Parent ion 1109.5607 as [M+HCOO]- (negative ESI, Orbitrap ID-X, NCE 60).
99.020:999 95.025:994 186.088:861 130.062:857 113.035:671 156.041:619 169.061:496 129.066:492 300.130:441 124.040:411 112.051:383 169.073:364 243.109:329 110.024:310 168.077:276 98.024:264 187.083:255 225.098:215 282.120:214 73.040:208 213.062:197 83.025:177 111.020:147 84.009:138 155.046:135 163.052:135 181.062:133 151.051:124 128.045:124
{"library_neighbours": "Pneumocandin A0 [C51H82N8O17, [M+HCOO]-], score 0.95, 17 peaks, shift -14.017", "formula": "C50H80N8O17", "rdbe": "15", "class": "Organic acids and derivatives > Carboxylic acids and derivatives > Amino acids, peptides, and analogues", "np_class": "Amino acids and Peptides > Oligopeptides > Cyclic peptides", "groups": "amide; lactam; phenol; alcohol; benzene ring; pyrrolidine; long alkyl chain", "smiles": "OC(c1ccc(O)cc1)C(O)C1NC(=O)C2CC(O)CN2C(=O)C(C(C)O)NC(=O)C(NC(=O)CCCCCCCCC(C)CC(C)CC)CC(O)C(O)NC(=O)C2C(O)CCN2C(=O)C(C(O)CC(N)=O)NC1=O", "name": "Pneumocandin B0", "main_genus": "Glarea"}
